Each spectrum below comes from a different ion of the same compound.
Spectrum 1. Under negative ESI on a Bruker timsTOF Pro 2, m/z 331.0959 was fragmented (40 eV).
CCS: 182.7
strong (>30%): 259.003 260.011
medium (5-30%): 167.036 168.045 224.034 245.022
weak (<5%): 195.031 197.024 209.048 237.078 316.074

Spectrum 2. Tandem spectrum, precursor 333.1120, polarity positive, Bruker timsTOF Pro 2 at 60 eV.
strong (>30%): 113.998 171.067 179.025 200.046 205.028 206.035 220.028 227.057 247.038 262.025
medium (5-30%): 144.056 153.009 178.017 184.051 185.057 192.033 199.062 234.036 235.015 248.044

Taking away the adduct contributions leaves 332.1032 from 331.0959 as [M-H]-; 332.1047 from 333.1120 as [M+H]+.
Neutral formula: C16H17ClN4O2
Major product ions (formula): from the [M+H]+ precursor, 262.025 C11H7ClN4O2+; 247.038 C11H8ClN4O+; 206.035 C12H4N3O+; 179.025 C11H3N2O+; 113.998 C4H3ClN2+
Q: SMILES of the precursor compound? CN1C(=O)C(C)(C)COc2ccc(Nc3ncncc3Cl)cc21
